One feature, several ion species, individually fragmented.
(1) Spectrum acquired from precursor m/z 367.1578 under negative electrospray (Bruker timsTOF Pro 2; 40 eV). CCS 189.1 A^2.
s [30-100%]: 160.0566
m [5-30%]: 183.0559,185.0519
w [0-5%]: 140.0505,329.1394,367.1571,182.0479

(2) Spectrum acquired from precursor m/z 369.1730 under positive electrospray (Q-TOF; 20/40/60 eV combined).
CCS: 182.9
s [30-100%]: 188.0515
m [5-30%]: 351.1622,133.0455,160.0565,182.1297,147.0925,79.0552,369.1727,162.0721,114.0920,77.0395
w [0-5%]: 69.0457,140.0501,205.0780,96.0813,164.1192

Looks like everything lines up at 368.1651 from 367.1578 as [M-H]-, 368.1657 from 369.1730 as [M+H]+ neutral.
- Assigned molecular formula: C20H21FN4O2
- Major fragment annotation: from the [M+H]+ precursor, 351.1622 C20H20FN4O+, 188.0515 C11H7FNO+, 162.0721 C10H9FN+, 160.0565 C10H7FN+, 114.0920 C6H12NO+
- Connectivity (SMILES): O=C(NC1CC(Cn2cccn2)CC1O)c1c[nH]cc1-c1ccccc1F
- Proposed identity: rac-4-(2-fluorophenyl)-N-[(1R,2R)-2-hydroxy-4-[(1H-pyrazol-1-yl)methyl]cyclopentyl]-1H-pyrrole-3-carboxamide
